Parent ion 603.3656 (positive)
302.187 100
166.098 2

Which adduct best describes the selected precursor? [2M+H]+. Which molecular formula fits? C17H23N3O2. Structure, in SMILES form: n1oc(CC2CC3CCC2C3)nc1C1CC(=O)N(C2CC2)C1. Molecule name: 4-[5-({bicyclo[2.2.1]heptan-2-yl}methyl)-1,2,4-oxadiazol-3-yl]-1-cyclopropylpyrrolidin-2-one. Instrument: Bruker timsTOF Pro 2. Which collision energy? 20 eV. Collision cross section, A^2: 250.4.
